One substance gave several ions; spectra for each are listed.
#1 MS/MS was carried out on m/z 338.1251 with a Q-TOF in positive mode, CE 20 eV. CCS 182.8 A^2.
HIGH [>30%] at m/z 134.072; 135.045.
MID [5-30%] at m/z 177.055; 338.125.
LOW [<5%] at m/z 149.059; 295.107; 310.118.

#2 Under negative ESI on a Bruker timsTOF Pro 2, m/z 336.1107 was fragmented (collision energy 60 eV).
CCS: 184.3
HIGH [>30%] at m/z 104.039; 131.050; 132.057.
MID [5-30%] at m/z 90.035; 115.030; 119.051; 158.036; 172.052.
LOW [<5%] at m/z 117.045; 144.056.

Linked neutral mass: 337.1178 from 338.1251 as [M+H]+, 337.1180 from 336.1107 as [M-H]-
Q: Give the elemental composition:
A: C17H15N5O3
Q: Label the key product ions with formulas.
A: from the [M-H]- precursor, 131.050 C9H7O-; 119.051 C8H7O-; 90.035 C6H4N-
Q: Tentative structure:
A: O=C(CCc1ccc2c(c1)OCO2)Nc1cccc(-n2cnnn2)c1
Q: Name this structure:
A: 3-(1,3-dioxaindan-5-yl)-N-[3-(1H-1,2,3,4-tetrazol-1-yl)phenyl]propanamide
